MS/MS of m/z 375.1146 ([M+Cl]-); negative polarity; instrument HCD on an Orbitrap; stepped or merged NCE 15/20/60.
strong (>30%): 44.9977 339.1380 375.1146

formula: C16H24N2O4S
fragments: 339.1380 C16H23N2O4S-
neutral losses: ClH (hydrogen chloride) to 339.1380
smiles: CC(C)NS(=O)(=O)c1ccc(C(=O)N2CCC(C)C(O)C2)cc1
